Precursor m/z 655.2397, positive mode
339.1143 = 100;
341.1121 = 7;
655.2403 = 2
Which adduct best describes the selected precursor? [2M+Na]+. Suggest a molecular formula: C17H20N2O2S. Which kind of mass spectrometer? Bruker timsTOF Pro 2. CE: 20 eV. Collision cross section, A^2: 249.6.
